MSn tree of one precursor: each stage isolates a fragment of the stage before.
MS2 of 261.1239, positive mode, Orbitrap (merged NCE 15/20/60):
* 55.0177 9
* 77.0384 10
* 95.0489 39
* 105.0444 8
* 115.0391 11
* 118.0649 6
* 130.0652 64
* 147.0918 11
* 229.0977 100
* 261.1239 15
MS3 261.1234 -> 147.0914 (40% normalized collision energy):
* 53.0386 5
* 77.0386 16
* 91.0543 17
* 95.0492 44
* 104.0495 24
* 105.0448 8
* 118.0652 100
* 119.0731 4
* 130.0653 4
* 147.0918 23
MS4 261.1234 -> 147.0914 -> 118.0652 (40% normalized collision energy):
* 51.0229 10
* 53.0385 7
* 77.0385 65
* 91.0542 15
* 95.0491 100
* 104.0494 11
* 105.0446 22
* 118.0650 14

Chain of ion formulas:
C14H17N2O3+ -(C5H6O3)-> C9H11N2+ -(CH3N)-> C8H8N+
{"adduct": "[M+H]+", "formula": "C14H16N2O3", "smiles": "COC(=O)CCC(=O)N1CCC(c2ccccc2)=N1"}
